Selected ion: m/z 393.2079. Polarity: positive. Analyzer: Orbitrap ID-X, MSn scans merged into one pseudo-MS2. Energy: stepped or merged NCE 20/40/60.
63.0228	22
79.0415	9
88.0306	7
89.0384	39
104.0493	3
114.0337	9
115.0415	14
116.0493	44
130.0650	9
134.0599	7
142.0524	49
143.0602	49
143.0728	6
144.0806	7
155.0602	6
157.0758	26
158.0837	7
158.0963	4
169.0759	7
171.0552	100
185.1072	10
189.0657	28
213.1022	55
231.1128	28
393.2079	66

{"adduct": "[M+H]+", "candidate_formulas": "C23H25FN4O (-1.6 ppm), C14H28N6O7 (-3.4 ppm), C17H30ClFN4O3 (+4.0 ppm); 37 CHNOPSFCl formulas within 5 ppm", "formula": "C23H25FN4O", "smiles": "C1CN(c2ccc(F)cc2)CCN1C(=O)c1cc(-c2ccncc2)cn1CCC", "name": "1-(4-FLUOROPHENYL)-4-[1-PROPYL-4-(PYRIDIN-4-YL)-1H-PYRROLE-2-CARBONYL]PIPERAZINE"}
